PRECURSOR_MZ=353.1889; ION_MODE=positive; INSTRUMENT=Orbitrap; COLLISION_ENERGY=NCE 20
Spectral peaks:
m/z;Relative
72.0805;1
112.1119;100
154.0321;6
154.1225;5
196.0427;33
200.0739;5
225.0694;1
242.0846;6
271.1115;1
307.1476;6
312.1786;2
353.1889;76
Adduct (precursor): [M+H]+. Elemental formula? C18H28N2O3S. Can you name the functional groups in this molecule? ester, amide, secondary amine, thiophene. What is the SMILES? CCOC(=O)c1cc(CC)sc1NC(=O)CCNC1CCCCC1.
